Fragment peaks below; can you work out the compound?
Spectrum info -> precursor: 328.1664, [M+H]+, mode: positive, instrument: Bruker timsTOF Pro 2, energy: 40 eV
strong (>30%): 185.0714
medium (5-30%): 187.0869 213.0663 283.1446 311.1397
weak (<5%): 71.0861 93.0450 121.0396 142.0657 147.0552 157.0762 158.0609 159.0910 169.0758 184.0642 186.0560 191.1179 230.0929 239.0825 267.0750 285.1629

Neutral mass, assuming [M+H]+: 328.1664 - 1.0073 = 327.1591 Da.
The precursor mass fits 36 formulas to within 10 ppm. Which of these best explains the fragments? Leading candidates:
C10H23ClFN7O2 +1.7 ppm, 93%
C9H23FN7O3P +2.2 ppm, 96%
C18H21N3O3 +2.5 ppm, 98%
Tied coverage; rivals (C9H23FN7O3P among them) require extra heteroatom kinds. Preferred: C18H21N3O3, +2.5 ppm, RDBE 10.
Working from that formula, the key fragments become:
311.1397 C18H19N2O3+, loss of ammonia (H3N)
283.1446 C17H19N2O2+, loss of formamide (or NH3 + CO) (CH3NO)
213.0663 C12H9N2O2+, loss of C6H13NO
191.1179 C11H15N2O+, loss of C7H7NO2
187.0869 C11H11N2O+, loss of C7H11NO2
185.0714 C11H9N2O+, loss of C7H13NO2
158.0609 C10H8NO+, loss of C8H14N2O2
Cleaved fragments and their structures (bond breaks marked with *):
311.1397 *C(=O)c1cccc(Oc2ccc(NC(=O)C(CC)CC)cn2)c1
283.1446 *c1cccc(Oc2ccc(NC(=O)C(CC)CC)cn2)c1
213.0663 *c1ccc(Oc2cccc(C(N)=O)c2)nc1
191.1179 *c1ccc(NC(=O)C(CC)CC)cn1
Result: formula C18H21N3O3, SMILES CCC(CC)C(=O)Nc1ccc(Oc2cccc(C(N)=O)c2)nc1
